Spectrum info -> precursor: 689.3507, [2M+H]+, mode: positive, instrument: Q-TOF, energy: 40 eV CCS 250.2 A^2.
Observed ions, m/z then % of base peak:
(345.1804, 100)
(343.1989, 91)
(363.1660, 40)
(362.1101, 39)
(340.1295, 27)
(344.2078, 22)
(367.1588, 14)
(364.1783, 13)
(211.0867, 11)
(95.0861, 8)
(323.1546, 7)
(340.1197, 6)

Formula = C17H23F3N2O2
Fragments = 95.0861 C7H11+
Smiles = FC(F)(F)C(C)(NC(=O)NC1CCC(CO)CC1)c1ccccc1
Name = 3-[(1r,4r)-4-(hydroxymethyl)cyclohexyl]-1-(1,1,1-trifluoro-2-phenylpropan-2-yl)urea
